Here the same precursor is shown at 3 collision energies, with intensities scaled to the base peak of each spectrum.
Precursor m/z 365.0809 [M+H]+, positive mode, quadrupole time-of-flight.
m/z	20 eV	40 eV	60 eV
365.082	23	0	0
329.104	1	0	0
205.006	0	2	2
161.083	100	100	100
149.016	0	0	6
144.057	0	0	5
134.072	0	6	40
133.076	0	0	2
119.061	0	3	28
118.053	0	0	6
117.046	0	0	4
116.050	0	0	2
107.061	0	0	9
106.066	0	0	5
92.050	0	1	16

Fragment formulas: 161.083 C8H9N4+, 92.050 C6H6N+. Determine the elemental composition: C19H13ClN4O2. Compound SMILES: c1(-c2nnc[nH]2)cccc(NC(=O)c2cc(Cl)c3ccccc3c2O)c1. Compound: 4-chloro-1-hydroxy-N-[3-(4H-1,2,4-triazol-3-yl)phenyl]naphthalene-2-carboxamide.
